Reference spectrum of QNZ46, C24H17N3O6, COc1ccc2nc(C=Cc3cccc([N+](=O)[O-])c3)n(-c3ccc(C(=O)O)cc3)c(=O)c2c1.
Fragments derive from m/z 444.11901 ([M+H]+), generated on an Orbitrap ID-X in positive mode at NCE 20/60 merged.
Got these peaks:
[444.11896,100] = C24H18N3O6+
[397.11923,8] = C24H17N2O4+
[354.13685,27] = C23H18N2O2+
[353.12904,15] = C23H17N2O2+
[310.11149,6]
[295.07211,19] = C16H11N2O4+
[277.09788,22] = C17H13N2O2+
[263.08182,9] = C16H11N2O2+
[262.07750,6]
[249.07757,9]
[205.08867,11]
[204.08101,27]
